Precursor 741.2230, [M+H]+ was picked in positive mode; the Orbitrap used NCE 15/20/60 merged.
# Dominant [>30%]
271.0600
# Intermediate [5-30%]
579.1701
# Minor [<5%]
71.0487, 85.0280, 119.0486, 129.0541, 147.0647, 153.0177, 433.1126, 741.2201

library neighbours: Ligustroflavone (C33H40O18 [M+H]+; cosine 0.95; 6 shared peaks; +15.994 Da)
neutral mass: 740.2164
formula: C33H40O19
neutral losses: C6H10O5 (an anhydrohexose) to 579.1701
class: Flavonoids
smiles: CC1OC(OC2C(Oc3cc(O)c4c(=O)cc(-c5ccc(O)cc5)oc4c3)OC(COC3OC(CO)C(O)C(O)C3O)C(O)C2O)C(O)C(O)C1O
